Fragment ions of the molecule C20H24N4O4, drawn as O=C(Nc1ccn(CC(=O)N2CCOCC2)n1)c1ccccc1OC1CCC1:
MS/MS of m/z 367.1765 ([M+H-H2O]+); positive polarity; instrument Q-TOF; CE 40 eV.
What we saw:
Dominant (>30%)	121.040 [C6H5N2O+]	133.053 [C6H5N4+]	228.077 [C12H10N3O2+]	254.093 [C14H12N3O2+]	273.124
Intermediate (5-30%)	93.045 [C5H5N2+]	140.108	226.098 [C13H12N3O+]
